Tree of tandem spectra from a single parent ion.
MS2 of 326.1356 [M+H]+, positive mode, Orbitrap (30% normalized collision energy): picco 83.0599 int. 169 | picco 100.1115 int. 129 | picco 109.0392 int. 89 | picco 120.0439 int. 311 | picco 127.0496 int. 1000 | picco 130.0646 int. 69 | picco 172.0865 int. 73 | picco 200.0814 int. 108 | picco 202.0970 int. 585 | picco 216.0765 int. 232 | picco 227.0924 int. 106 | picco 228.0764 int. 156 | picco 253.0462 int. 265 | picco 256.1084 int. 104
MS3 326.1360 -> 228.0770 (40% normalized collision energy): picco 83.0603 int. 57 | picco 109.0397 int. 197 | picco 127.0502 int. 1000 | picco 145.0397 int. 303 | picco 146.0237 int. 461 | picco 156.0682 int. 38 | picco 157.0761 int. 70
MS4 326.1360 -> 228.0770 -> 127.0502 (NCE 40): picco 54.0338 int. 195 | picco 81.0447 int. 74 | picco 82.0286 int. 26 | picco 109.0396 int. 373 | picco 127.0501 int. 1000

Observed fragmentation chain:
C15H16N7O2+ -(C3H6N4)-> C12H10N3O2+
1. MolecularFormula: C15H15N7O2
2. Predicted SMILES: Cn1ccnc1C(=O)c1ccc(NC(=O)CCn2cnnn2)cc1
